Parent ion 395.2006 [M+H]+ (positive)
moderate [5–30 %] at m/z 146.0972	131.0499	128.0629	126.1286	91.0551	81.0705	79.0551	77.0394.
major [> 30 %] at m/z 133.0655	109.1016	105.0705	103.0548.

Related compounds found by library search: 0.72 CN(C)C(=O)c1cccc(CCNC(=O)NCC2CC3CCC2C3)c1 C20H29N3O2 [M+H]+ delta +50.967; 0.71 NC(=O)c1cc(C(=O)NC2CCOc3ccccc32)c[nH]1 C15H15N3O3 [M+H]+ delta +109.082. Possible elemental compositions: C13H27F5N6S (-1.2 ppm), C20H30N2O4S (+1.8 ppm), C22H32Cl2N2 (-2.4 ppm), C21H31O5P (+6.1 ppm); 83 CHNOPSFCl formulas within 10 ppm. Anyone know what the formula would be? C20H30N2O4S. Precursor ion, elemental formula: C20H31N2O4S+. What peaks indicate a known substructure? 91.0551 = benzyl/tropylium, 77.0394 = phenyl. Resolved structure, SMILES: O=C(CCc1ccc(S(=O)(=O)NC2CC2)cc1)NCC1(CO)CCCCC1. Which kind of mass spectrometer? Bruker timsTOF Pro 2. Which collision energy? 60 eV. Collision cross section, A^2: 188.8.
